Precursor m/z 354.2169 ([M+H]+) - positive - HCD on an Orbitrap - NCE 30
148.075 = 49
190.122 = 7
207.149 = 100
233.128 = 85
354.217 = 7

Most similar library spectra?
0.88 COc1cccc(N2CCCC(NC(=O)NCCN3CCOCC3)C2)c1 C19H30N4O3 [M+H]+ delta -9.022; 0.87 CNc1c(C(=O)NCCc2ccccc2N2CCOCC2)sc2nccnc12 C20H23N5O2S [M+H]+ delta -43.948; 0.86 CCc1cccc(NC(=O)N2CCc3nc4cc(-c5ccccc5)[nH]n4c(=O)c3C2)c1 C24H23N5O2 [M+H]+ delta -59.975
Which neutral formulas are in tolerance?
C18H31ClF3N (-0.3 ppm), C11H25F2N9O2 (-0.9 ppm), C21H27N3O2 (-2.0 ppm), C16H30F3N3S (-4.6 ppm); 16 CHNOPSFCl formulas within 5 ppm
Suggest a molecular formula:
C21H27N3O2
Assigned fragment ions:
233.128 C13H17N2O2+; 207.149 C12H19N2O+; 190.122 C12H16NO+; 148.075 C9H10NO+
Moieties:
amide, methoxy, aniline nitrogen, benzene ring, pyrrolidine
Write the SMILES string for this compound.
COc1ccccc1N1CCC(CNC(=O)c2cc3c([nH]2)CCCC3)C1
